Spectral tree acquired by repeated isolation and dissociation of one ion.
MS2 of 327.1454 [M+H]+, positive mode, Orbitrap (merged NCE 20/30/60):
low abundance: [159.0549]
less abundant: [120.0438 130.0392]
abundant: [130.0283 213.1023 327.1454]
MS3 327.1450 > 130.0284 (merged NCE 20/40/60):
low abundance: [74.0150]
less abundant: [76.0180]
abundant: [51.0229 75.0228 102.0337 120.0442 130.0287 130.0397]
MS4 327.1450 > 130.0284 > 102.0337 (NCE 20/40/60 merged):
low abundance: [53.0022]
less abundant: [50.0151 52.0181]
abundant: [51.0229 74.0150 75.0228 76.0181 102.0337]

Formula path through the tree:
C17H19N4O3+ -(C9H15N3O2)-> C8H4NO+ -(CO)-> C7H4N+
Anyone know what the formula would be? C17H18N4O3
Best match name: 4-{3-[(3-METHYL-1,2,4-OXADIAZOL-5-YL)METHOXY]PIPERIDINE-1-CARBONYL}BENZONITRILE
Inferred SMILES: Cc1noc(COC2CCCN(C(=O)c3ccc(C#N)cc3)C2)n1
